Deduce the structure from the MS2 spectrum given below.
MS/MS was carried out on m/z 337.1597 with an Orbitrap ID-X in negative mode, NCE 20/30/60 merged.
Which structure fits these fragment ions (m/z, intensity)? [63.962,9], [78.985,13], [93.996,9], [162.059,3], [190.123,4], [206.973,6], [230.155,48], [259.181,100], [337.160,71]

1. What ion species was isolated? [M-H]-
2. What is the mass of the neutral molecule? 338.1664
3. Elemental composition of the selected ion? C17H25N2O3S-
4. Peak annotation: 259.181 C16H23N2O-; 230.155 C15H20NO-; 78.985 CH3O2S-
5. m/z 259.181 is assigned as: C16H23N2O-
6. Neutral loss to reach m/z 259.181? CH2O2S
7. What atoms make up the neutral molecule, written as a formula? C17H26N2O3S
8. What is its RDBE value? 6
9. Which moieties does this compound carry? amide; sulfonamide; benzene ring; piperidine
10. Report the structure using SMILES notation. CCC(NC(=O)C1CCCN(S(C)(=O)=O)C1)c1ccc(C)cc1
